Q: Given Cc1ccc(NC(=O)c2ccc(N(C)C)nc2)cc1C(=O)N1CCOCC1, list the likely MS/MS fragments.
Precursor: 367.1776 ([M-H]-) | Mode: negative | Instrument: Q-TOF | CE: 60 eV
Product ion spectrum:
121.0767 100 / 351.1469 75 / 132.0448 58 / 91.0301 40 / 76.0196 32 /
105.0456 27 / 294.1248 22 / 106.0542 16 / 176.0352 14 / 309.1130 11 /
349.1278 8 / 322.1183 7 / 211.0861 6 / 173.0708 4 / 131.0358 4 /
238.0969 4
